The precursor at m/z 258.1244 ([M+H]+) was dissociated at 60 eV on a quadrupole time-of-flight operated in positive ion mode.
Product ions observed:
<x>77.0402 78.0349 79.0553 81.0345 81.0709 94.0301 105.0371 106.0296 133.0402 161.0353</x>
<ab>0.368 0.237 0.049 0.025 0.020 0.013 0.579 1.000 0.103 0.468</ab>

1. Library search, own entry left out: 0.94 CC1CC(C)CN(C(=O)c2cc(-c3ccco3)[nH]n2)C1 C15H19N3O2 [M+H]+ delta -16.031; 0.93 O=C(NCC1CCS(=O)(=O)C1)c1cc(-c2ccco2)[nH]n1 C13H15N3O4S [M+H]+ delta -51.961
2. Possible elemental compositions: C6H17ClFN7O (+1.6 ppm), C14H15N3O2 (+2.7 ppm), C6H20ClN7S (-7.1 ppm), C9H21FNO4P (-8.2 ppm); 16 CHNOPSFCl formulas within 10 ppm
3. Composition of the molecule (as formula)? C14H15N3O2
4. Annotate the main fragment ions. 161.0353 C8H5N2O2+, 133.0402 C7H5N2O+, 79.0553 C6H7+, 78.0349 C5H4N+, 77.0402 C6H5+
5. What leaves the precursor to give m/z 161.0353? C6H11N
6. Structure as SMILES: O=C(c1cc(-c2ccco2)[nH]n1)N1CCC2CC2C1
7. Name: 3-[5-(furan-2-yl)-1H-pyrazole-3-carbonyl]-3-azabicyclo[4.1.0]heptane
